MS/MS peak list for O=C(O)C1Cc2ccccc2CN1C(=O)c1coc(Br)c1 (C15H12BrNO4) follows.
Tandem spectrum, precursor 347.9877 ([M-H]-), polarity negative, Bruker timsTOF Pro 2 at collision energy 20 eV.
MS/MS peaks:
{78.920, 0.67} Br-, {158.062, 0.05} C10H8NO-, {224.072, 0.05} C14H10NO2-, {304.000, 0.31} C14H11BrNO2-, {347.988, 1.00} C15H11BrNO4-
